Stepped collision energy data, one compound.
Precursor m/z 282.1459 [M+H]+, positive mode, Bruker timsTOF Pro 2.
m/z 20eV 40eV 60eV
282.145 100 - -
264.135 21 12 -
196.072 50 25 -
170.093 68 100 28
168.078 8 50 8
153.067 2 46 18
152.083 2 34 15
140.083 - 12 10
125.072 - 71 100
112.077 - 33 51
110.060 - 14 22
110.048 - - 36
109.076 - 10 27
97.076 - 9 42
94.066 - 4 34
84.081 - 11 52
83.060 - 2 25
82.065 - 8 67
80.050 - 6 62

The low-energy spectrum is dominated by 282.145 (C13H20N3O4+), the high-energy spectrum by 125.072 (C6H9N2O+).
FRAGMENTS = 264.135 C13H18N3O3+; 196.072 C8H10N3O3+; 170.093 C7H12N3O2+; 168.078 C7H10N3O2+; 153.067 C7H9N2O2+; 152.083 C7H10N3O+; 140.083 C6H10N3O+; 125.072 C6H9N2O+
FORMULA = C13H19N3O4
SMILES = CC1OCCC1C(=O)N1CCC(c2n[nH]c(=O)o2)CC1
